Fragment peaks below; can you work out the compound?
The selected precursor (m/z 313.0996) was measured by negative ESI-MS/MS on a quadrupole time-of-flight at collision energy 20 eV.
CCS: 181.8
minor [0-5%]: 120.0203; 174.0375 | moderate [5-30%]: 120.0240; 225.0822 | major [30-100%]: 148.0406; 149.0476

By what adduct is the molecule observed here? [M-H]-. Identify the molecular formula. C17H15FN2O3. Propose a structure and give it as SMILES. N#Cc1cc(F)ccc1COc1ccc(C(=O)NCCO)cc1.
